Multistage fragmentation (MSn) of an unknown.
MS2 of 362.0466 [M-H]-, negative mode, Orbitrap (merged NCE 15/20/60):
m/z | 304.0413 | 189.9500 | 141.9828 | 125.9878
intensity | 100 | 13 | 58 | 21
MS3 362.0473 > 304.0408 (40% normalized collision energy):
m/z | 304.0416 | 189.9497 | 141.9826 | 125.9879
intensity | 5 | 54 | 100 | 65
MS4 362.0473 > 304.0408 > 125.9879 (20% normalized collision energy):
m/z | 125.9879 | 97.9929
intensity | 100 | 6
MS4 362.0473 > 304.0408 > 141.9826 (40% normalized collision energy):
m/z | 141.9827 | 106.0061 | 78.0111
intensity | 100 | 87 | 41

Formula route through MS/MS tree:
C14H17ClNO6S- -(C2H2O2)-> C12H15ClNO4S- -(C6H12NO3S)-> C6H3ClO-
1. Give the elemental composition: C14H18ClNO6S
2. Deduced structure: COC1CC(N(C)S(=O)(=O)c2ccc(OCC(=O)O)c(Cl)c2)C1
